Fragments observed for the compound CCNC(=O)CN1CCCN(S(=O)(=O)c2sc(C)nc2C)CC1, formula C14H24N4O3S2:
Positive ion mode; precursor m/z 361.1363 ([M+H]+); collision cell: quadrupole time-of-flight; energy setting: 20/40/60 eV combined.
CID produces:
70.9959 <3>
82.0658 <12> [C5H8N+]
97.0769 <4> [C5H9N2+]
111.0923 <21> [C6H11N2+]
112.0221 <4> [C5H6NS+]
112.0999 <19> [C6H12N2+]
113.1072 <4> [C6H13N2+]
126.0378 <5>
127.0873 <3> [C6H11N2O+]
175.9838 <16> [C5H6NO2S2+]
233.0420 <4> [C8H13N2O2S2+]
245.0422 <10> [C9H13N2O2S2+]
248.1074 <3> [C9H18N3O3S+]
288.0843 <100> [C11H18N3O2S2+]
361.1370 <70> [C14H25N4O3S2+]
CCS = 185.4
